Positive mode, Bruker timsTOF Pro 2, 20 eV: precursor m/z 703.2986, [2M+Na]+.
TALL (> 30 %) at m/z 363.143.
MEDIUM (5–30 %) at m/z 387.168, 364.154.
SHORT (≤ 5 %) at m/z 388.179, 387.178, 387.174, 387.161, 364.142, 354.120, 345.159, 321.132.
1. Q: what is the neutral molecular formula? C18H20N4O3
2. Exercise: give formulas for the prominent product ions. 363.143 C18H20N4NaO3+
3. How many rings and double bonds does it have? 11
4. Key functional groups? amide, benzene ring, indole, morpholine
5. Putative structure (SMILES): Cc1ccc2cc(C(=O)N3CC(C)OC(c4nc(C)no4)C3)[nH]c2c1
